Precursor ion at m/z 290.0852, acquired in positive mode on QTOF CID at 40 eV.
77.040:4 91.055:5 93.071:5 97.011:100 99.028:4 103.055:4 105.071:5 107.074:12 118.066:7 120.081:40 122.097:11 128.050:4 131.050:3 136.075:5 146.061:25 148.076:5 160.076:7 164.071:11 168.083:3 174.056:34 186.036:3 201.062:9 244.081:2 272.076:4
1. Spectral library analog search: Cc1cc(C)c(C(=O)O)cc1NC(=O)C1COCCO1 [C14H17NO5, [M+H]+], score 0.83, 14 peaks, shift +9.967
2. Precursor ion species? [M+H]+
3. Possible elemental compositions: C15H15NO3S (+2.3 ppm), C16H8FN5 (+5.4 ppm), C11H15NO8 (-6.4 ppm); 36 CHNOPSFCl formulas within 10 ppm
4. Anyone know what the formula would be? C15H15NO3S
5. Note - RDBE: 9
6. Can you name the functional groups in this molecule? carboxylic acid, amide, benzene ring, thiophene
7. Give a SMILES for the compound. C(C(=O)Nc1cc(C(=O)O)c(C)cc1C)c1ccsc1
8. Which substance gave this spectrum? 2,4-dimethyl-5-[2-(thiophen-3-yl)acetamido]benzoic acid
